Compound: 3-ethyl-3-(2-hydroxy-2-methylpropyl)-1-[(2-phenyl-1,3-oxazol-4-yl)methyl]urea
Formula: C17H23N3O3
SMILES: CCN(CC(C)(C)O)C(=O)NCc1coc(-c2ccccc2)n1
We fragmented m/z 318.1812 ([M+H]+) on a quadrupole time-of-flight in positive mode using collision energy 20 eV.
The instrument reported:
201.0664 100
300.1706 88
118.1229 88
100.1122 80
158.0605 62
126.0917 27
144.1023 27
318.1811 26
175.0868 21
197.1286 14
98.0965 6
130.0654 5
103.0539 4
105.0336 4
143.1177 3
Collision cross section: 177.5
